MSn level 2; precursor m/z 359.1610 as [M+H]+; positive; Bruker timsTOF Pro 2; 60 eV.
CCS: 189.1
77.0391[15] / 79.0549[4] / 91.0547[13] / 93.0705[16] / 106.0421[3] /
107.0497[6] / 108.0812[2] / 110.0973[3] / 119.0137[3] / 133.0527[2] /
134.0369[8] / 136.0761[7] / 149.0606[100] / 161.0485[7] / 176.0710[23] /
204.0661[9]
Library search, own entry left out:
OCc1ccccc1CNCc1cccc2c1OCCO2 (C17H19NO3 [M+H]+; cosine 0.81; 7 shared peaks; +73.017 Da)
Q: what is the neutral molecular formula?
C19H22N2O5
Exercise: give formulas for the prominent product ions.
176.0710 C10H10NO2+; 149.0606 C9H9O2+; 93.0705 C7H9+
Diagnostic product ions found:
77.0391 = phenyl
Structure, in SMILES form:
COc1cc2[nH]c(C(=O)N3CCC4(C(=O)O)CCCC34)cc2cc1OC
